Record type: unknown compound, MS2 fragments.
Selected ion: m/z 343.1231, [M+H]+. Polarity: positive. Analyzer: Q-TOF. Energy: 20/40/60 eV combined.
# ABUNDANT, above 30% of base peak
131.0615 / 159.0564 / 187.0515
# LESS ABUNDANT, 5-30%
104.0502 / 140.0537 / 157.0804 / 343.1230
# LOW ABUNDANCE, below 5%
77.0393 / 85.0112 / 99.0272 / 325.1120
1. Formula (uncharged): C17H18N4O2S
2. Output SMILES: CC(C)c1csc(CNC(=O)Cn2c(=O)cnc3ccccc32)n1
3. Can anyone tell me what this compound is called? 2-(2-oxo-1,2-dihydroquinoxalin-1-yl)-N-{[4-(propan-2-yl)-1,3-thiazol-2-yl]methyl}acetamide
